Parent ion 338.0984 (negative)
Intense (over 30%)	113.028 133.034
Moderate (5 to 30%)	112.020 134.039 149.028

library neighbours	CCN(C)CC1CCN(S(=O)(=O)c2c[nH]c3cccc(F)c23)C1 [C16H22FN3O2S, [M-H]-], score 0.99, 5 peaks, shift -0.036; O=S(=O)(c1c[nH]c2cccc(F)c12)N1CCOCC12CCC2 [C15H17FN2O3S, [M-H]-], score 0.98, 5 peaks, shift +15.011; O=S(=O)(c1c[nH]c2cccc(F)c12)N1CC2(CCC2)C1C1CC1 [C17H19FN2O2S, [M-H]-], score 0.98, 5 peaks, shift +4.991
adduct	[M-H]-
formula	C15H18FN3O3S
fragments	133.034 C5H9O2S-
smiles	NC(=O)CC1CCCN(S(=O)(=O)c2c[nH]c3cccc(F)c23)C1
name	2-{1-[(4-fluoro-1H-indol-3-yl)sulfonyl]piperidin-3-yl}acetamide
instrument	Bruker timsTOF Pro 2
collision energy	60 eV
ccs	167.5
